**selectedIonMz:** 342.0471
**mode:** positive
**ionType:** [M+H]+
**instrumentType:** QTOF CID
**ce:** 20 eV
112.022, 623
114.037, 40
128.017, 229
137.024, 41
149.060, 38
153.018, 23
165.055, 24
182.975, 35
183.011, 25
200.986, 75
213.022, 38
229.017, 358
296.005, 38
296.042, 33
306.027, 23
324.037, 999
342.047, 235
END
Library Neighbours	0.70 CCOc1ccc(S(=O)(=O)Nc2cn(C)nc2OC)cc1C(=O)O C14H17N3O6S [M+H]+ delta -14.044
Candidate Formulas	C14H15NO5S2 (+1.9 ppm), C9H13ClF5N3OS (+3.0 ppm), C12H14F3NO3S2 (+9.1 ppm); 109 CHNOPSFCl formulas within 10 ppm
Formula	C14H15NO5S2
Fragments	324.037 C14H14NO4S2+; 229.017 C9H9O5S+; 213.022 C9H9O4S+; 200.986 C7H5O5S+; 149.060 C9H9O2+; 137.024 C7H5O3+; 114.037 C5H8NS+; 112.022 C5H6NS+
Smiles	CCOc1ccc(S(=O)(=O)Nc2cscc2C)cc1C(=O)O
